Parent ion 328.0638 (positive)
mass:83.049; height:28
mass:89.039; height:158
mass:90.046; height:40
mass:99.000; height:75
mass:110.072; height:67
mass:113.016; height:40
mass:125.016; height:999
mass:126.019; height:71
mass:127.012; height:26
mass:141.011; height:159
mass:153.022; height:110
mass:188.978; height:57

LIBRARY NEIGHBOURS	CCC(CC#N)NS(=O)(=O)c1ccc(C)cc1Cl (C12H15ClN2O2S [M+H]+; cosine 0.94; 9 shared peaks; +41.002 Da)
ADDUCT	[M+H]+
CANDIDATE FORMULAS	C12H14ClN5O2S (+2.6 ppm), C18H14FNS2 (+4.1 ppm), C7H15Cl2N9S (+5.2 ppm); 78 CHNOPSFCl formulas within 10 ppm
FORMULA	C12H14ClN5O2S
FRAGMENTS	188.978 C7H6ClO2S+, 125.016 C7H6Cl+, 113.016 C6H6Cl+, 110.072 C5H8N3+, 89.039 C7H5+
DIAGNOSTIC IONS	125.016 = chlorobenzyl
RDBE	8
GROUPS	sulfonamide, benzene ring, pyrrolidine, aryl chloride
SMILES	Cc1ccc(S(=O)(=O)N2CCC(c3nn[nH]n3)C2)c(Cl)c1
INSTRUMENT	Bruker timsTOF Pro 2
COLLISION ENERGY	40 eV
CCS	167.8
